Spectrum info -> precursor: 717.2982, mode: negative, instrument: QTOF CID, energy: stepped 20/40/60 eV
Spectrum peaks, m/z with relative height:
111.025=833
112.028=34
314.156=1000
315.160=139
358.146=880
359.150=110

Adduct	[2M-H]-
Formula	C20H22FNO4
Precursor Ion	C40H43F2N2O8-
Name	2-[4-(3-fluorophenoxy)piperidin-1-yl]-2-(3-methoxyphenyl)acetic acid
Smiles	COc1cccc(C(C(=O)O)N2CCC(Oc3cccc(F)c3)CC2)c1
